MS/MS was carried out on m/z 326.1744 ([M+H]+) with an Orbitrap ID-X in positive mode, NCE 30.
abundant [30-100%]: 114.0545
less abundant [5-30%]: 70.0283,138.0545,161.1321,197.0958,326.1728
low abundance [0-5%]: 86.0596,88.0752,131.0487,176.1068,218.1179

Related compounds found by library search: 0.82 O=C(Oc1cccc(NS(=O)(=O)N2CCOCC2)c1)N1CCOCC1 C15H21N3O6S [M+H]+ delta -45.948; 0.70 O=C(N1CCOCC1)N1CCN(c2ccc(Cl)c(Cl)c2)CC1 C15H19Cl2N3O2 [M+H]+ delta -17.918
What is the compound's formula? C20H23NO3
Label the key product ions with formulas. 197.0958 C14H13O+, 138.0545 C7H8NO2+, 114.0545 C5H8NO2+, 86.0596 C4H8NO+, 70.0283 C3H4NO+
Structure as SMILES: Cc1ccc(C(CC(=O)N2CCOCC2)c2ccccc2)c(O)c1
